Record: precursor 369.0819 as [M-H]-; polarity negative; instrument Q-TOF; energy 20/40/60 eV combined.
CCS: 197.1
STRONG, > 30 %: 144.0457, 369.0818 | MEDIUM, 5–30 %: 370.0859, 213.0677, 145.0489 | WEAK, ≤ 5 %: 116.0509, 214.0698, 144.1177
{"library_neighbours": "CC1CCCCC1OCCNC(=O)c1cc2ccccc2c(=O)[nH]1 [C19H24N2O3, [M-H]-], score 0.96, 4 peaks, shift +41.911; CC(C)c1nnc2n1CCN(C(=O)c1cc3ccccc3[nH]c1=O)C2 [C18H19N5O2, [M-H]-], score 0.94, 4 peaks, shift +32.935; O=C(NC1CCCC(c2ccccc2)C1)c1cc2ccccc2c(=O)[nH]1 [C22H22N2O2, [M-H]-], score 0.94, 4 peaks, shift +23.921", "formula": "C20H16ClFN2O2", "precursor_ion": "C20H15ClFN2O2-", "smiles": "O=C(NC1CC(c2ccc(F)c(Cl)c2)C1)c1cc2ccccc2c(=O)[nH]1"}
